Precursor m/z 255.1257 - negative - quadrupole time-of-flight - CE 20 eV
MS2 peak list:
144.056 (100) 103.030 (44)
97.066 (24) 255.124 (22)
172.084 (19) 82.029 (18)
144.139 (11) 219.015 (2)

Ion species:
[M-H]-
Determine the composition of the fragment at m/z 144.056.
C8H6N3-
Give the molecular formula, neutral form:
C14H16N4O
What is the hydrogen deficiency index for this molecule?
9
Deduced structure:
N#Cc1ccc(N2CCCC2C(=O)NC2CC2)cn1
